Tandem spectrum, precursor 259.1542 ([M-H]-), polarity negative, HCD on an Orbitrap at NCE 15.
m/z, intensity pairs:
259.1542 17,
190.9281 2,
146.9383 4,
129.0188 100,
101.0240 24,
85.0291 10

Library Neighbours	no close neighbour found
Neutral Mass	260.1624
Candidate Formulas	C7H17FN10 (-2.7 ppm), C13H24O5 (-3.4 ppm), C9H20F4N4 (-3.6 ppm); 4 CHNOPSFCl formulas within 5 ppm
Formula	C13H24O5
Fragments	129.0188 C5H5O4-; 101.0240 C4H5O3-; 85.0291 C4H5O2-
Groups	carboxylic acid; ester; alcohol; long alkyl chain
Smiles	C(CCCCCC)COC(=O)C(O)CCC(=O)O
